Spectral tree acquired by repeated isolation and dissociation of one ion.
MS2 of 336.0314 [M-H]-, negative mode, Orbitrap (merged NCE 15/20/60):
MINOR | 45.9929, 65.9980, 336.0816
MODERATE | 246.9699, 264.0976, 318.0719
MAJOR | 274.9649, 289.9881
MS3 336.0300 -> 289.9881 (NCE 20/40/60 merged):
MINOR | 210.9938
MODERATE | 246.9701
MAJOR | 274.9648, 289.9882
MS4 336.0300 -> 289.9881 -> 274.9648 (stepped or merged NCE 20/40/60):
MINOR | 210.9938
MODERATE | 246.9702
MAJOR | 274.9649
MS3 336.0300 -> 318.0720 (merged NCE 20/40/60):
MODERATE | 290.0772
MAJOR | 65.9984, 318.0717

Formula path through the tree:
C15H12Cl2N3O2- -(C2H6O)-> C13H6Cl2N3O- -(CH3)-> C12H3Cl2N3O-
1. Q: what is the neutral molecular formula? C15H13Cl2N3O2
2. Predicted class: Indolecarboxylic acids and derivatives
3. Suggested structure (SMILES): CCOC(=O)c1c(C(C#N)=CN)c2ccc(Cl)c(Cl)c2n1C
4. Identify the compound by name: KH-CB19
